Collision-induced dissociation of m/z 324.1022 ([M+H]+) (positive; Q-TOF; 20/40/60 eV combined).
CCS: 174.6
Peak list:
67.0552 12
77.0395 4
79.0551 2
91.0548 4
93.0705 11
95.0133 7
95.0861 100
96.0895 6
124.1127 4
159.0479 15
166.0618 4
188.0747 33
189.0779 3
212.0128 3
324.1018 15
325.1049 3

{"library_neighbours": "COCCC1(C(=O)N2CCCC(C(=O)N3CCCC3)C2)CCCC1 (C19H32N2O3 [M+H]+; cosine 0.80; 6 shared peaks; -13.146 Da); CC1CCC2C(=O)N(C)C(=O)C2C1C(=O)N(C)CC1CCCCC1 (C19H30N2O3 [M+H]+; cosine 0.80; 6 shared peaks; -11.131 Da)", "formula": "C14H17N3O4S", "fragments": "188.0747 C8H14NO2S+, 159.0479 C7H11O2S+, 95.0861 C7H11+, 93.0705 C7H9+, 67.0552 C5H7+", "groups": "sulfonamide, furan", "smiles": "O=S(=O)(NCc1noc(-c2ccco2)n1)C1C2CCCCC21", "name": "N-{[5-(furan-2-yl)-1,2,4-oxadiazol-3-yl]methyl}bicyclo[4.1.0]heptane-7-sulfonamide"}
